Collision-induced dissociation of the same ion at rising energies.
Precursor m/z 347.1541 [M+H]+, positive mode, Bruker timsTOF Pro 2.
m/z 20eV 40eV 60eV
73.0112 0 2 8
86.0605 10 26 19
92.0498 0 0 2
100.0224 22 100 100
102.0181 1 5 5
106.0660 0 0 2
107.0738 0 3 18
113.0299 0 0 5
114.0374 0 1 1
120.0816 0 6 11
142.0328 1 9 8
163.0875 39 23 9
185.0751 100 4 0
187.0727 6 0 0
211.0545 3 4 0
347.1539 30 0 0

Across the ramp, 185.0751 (C8H13N2OS+) is the base peak at the low end and 100.0224 (C4H6NS+) at the high end.
Major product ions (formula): 185.0751 C8H13N2OS+, 163.0875 C9H11N2O+, 120.0816 C8H10N+, 107.0738 C7H9N+, 100.0224 C4H6NS+, 86.0605 C4H8NO+. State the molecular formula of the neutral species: C17H22N4O2S. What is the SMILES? Cc1ccc(CCNC(=O)N2CCOCC2c2nc(C)cs2)cn1.
